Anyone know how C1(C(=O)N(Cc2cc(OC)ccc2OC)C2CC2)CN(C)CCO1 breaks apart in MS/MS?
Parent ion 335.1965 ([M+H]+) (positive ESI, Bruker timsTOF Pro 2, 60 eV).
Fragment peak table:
# High (>30%)
77.040, 91.055, 121.066
# Mid (5-30%)
78.047, 106.042, 123.081
# Low (<5%)
105.034, 108.057, 151.076
Ion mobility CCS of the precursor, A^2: 180.7
